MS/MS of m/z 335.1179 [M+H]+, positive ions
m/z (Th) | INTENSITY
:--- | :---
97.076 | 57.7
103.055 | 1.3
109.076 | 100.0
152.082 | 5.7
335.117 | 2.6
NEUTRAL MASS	334.1100
FORMULA	C15H18N4O3S
FRAGMENTS	152.082 C7H10N3O+; 109.076 C6H9N2+; 97.076 C5H9N2+
RDBE	9
GROUPS	sulfone, urea, benzene ring, pyrazole
NAME	3-[(1,5-dimethyl-1H-pyrazol-4-yl)methyl]-1-(1,1-dioxo-2,3-dihydro-1lambda6-benzothiophen-3-yl)urea
SMILES	Cc1c(CNC(=O)NC2CS(=O)(=O)c3ccccc32)cnn1C
INSTRUMENT	Bruker timsTOF Pro 2
COLLISION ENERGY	stepped 20/40/60 eV
CCS	174.3
